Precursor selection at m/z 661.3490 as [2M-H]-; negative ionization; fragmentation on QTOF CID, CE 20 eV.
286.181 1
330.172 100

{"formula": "C19H25NO4", "fragments": "330.172 C19H24NO4-", "smiles": "Cc1ccccc1C1(C(=O)N2CCCC2CC(=O)O)CCOCC1"}
